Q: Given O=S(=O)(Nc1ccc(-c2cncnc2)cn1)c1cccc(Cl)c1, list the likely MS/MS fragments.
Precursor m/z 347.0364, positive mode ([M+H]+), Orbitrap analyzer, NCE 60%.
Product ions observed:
67.0413 33
118.0523 89
119.0601 34
129.0099 78
139.0056 60
144.0555 139
145.0633 824
146.0711 26
156.0554 29 C9H6N3+
171.0665 258 C9H7N4+
172.0743 999 C9H8N4+
246.0905 51
281.0601 30
